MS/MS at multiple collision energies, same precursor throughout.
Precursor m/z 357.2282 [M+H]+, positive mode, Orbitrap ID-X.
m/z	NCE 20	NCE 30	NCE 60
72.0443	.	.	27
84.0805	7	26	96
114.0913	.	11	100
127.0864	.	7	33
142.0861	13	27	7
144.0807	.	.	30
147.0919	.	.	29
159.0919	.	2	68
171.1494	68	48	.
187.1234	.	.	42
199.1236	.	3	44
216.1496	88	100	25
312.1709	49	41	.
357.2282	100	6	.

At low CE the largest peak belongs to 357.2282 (C20H29N4O2+); by high CE, 114.0913 (C6H12NO+) is largest.
FRAGMENTS	312.1709 C18H22N3O2+; 216.1496 C13H18N3+; 199.1236 C13H15N2+; 187.1234 C12H15N2+; 171.1494 C9H19N2O+; 159.0919 C10H11N2+; 147.0919 C9H11N2+; 144.0807 C10H10N+
FORMULA	C20H28N4O2
SMILES	CCNC(=O)CCCC(=O)N1CCCC(c2nc3ccc(C)cc3[nH]2)C1
